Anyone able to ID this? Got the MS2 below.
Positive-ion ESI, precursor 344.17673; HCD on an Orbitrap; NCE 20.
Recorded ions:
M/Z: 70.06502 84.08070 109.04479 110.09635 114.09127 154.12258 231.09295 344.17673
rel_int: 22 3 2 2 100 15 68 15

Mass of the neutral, [M+H]+ basis: 344.17673 - 1.0073 = 343.1695 Da
Elemental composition C19H22FN3O2 (-0.4 ppm, RDBE 10), picked from 22 formulas within 5 ppm.
Which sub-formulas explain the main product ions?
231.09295 C13H12FN2O+, loss of C6H11NO
154.12258 C9H16NO+, loss of C10H7FN2O
114.09127 C6H12NO+, loss of C13H11FN2O
70.06502 C4H8N+, loss of C15H15FN2O2
The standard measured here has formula C19H22FN3O2 and structure O=C(NCC1CCN1C1CCOCC1)c1cc(F)c2ncccc2c1.
Mirror-image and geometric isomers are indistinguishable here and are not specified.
